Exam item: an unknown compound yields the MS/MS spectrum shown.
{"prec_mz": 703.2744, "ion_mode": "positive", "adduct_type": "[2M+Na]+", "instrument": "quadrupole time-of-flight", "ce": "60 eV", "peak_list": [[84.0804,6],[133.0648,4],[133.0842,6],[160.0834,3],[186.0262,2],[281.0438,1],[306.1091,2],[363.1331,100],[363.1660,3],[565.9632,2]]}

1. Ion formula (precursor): C38H40N4NaO8+
2. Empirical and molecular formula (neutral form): C19H20N2O4
3. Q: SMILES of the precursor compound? NC(=O)c1cccc(NC(=O)c2cccc(OCC3CCCO3)c2)c1
4. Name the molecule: 3-{3-[(oxolan-2-yl)methoxy]benzamido}benzamide
